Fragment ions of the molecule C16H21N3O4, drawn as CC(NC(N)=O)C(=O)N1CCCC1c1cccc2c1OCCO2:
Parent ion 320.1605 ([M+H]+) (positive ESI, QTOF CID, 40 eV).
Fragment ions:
s, 30-100%: m/z 189.0917 [C12H13O2+]
m, 5-30%: m/z 117.0701 [C9H9+]; 174.0675; 206.1181 [C12H16NO2+]
w, 0-5%: m/z 70.0649 [C4H8N+]; 133.0655 [C9H9O+]; 145.0658 [C10H9O+]; 149.0595 [C9H9O2+]
